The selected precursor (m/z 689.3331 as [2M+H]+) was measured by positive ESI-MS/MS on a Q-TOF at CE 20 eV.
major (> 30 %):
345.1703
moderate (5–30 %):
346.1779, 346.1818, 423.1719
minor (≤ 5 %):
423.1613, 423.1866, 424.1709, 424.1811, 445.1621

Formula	C21H20N4O
Smiles	c12ccccc1C1(CC2)CC1CNC(=O)c1cccc(-n2cncn2)c1
